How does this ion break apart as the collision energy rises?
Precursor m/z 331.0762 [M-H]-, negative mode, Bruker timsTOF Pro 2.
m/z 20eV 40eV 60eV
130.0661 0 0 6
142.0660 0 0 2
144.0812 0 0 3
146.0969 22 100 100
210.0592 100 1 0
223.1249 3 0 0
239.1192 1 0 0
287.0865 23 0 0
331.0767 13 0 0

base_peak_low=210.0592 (C10H12NO2S-); base_peak_high=146.0969 (C10H12N-)
Q: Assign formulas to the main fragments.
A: 287.0865 C15H15N2O2S-; 210.0592 C10H12NO2S-; 146.0969 C10H12N-
Q: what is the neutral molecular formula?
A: C16H16N2O4S
Q: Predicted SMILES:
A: CC1(C)CN(S(=O)(=O)c2cc(C(=O)O)ccn2)c2ccccc21
